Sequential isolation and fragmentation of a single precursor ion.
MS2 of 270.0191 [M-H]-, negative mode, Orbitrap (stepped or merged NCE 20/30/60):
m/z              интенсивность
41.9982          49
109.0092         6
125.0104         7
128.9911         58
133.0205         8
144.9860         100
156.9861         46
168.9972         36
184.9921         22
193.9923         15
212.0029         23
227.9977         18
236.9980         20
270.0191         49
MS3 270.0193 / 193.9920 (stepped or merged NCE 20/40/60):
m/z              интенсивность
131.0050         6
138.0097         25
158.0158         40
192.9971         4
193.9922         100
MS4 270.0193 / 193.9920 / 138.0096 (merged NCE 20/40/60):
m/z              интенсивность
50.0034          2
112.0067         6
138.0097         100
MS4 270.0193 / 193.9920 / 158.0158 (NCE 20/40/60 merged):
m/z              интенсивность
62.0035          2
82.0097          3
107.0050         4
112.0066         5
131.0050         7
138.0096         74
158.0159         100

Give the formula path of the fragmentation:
C9H6ClFN5O2-, minus CH4N2O2 gives C8H2ClFN3-, minus ClH gives C8HFN3-
Formula: C9H7ClFN5O2
Smiles: Nc1nonc1C(=Nc1ccc(F)c(Cl)c1)NO
